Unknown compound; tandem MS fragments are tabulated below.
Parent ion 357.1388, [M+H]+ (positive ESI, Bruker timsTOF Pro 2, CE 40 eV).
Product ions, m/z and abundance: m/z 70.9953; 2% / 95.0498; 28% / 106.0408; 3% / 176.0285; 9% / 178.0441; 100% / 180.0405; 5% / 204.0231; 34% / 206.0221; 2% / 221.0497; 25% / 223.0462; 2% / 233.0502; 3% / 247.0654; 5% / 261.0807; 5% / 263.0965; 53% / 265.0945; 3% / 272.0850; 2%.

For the [M+H]+ case the neutral comes to 357.1388 - 1.0073 = 356.1315 Da.
85 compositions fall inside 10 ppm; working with C18H20N4O2S (+2.3 ppm; RDBE 11).
Annotated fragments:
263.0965 C12H15N4OS+, loss of C6H6O
261.0807 C12H13N4OS+, loss of C6H8O
221.0497 C9H9N4OS+, loss of C9H12O
204.0231 C9H6N3OS+, loss of C9H15NO
178.0441 C8H8N3S+, loss of C10H13NO2
176.0285 C8H6N3S+, loss of C10H15NO2
95.0498 C6H7O+, loss of C12H14N4OS
Likely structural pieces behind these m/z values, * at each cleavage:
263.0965 *N(C(=O)c1sc(-c2ncccn2)nc1C)C(C)C
261.0807 *N(C(=O)c1sc(-c2ncccn2)nc1C)C(C)C
221.0497 *N(*)C(=O)c1sc(-c2ncccn2)nc1C
204.0231 *C(=O)c1sc(-c2ncccn2)nc1C
Result: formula C18H20N4O2S, SMILES Cc1ccc(CN(C(=O)c2sc(-c3ncccn3)nc2C)C(C)C)o1
